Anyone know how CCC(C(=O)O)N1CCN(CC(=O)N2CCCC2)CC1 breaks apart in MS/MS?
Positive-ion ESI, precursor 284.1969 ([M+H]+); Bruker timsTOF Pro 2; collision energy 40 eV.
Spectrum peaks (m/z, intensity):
185.129 14 C9H17N2O2+
142.087 2 C7H12NO2+
141.139 6 C8H17N2+
139.124 13 C8H15N2+
98.086 100 C5H10N2+
97.077 6 C5H9N2+
84.082 4 C5H10N+
83.062 5 C4H7N2+
